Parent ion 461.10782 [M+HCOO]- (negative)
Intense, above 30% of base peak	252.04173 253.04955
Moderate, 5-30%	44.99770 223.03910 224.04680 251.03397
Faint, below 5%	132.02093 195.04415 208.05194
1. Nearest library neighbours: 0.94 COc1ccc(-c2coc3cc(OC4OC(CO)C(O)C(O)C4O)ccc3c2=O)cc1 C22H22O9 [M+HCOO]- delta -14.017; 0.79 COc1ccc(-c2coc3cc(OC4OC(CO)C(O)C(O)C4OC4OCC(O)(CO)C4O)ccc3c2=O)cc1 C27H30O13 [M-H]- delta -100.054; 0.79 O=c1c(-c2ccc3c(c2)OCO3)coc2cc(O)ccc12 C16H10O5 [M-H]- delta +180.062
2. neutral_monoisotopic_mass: 416.1107
3. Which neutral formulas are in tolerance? C22H21FO5S (+0.6 ppm), C17H19ClF6N2O (+1.5 ppm), C15H18F6N4OS (-2.2 ppm), C21H20O9 (-2.7 ppm); 117 CHNOPSFCl formulas within 5 ppm
4. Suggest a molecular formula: C21H20O9
5. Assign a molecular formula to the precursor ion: C22H21O11-
6. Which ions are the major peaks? 253.04955 C15H9O4-; 252.04173 C15H8O4-; 251.03397 C15H7O4-; 223.03910 C14H7O3-; 44.99770 CHO2-
7. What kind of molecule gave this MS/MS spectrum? Isoflavonoid O-glycosides
8. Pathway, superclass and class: Shikimates and Phenylpropanoids; Isoflavonoids
9. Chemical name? Daidzin
10. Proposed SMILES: O=c1c(-c2ccc(O)cc2)coc2cc(OC3OC(CO)C(O)C(O)C3O)ccc12
11. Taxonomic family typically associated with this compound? Fabaceae
12. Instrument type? Orbitrap ID-X
13. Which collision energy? 60% (normalized)
